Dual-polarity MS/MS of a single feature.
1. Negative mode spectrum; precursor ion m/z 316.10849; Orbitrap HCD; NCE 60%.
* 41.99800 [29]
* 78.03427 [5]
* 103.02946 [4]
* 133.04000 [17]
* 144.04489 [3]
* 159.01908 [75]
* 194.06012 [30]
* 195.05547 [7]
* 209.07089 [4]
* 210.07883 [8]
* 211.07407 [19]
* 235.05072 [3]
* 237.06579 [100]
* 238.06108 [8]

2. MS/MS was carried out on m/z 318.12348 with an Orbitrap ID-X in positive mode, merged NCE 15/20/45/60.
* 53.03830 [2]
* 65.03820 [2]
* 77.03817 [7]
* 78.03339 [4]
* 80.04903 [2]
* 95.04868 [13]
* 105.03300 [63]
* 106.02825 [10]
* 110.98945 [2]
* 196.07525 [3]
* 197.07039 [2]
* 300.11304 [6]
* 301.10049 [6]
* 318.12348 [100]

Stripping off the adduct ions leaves 317.1158 from 316.10849 as [M-H]-; 317.1162 from 318.12348 as [M+H]+.
1. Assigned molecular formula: C19H15N3O2
2. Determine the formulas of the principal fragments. from the [M-H]- precursor, 237.06579 C14H9N2O2-; 211.07407 C12H9N3O-; 194.06012 C13H8NO-; 159.01908 C8H3N2O2-; 41.99800 CNO-
3. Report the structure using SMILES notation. O=C(Nc1ccc(NC(=O)c2cccnc2)cc1)c1ccccc1
